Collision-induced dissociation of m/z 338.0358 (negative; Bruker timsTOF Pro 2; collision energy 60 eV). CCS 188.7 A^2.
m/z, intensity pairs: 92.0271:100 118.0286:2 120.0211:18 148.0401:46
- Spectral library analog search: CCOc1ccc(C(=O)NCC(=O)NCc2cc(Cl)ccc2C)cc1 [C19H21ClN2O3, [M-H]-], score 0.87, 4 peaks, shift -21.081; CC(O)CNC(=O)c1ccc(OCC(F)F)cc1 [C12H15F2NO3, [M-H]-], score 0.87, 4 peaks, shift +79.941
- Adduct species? [M-H]-
- what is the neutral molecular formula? C16H15Cl2NO3
- What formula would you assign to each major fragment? 148.0401 C8H6NO2-
- Elucidated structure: O=C(NCCO)c1ccc(OCc2ccc(Cl)c(Cl)c2)cc1
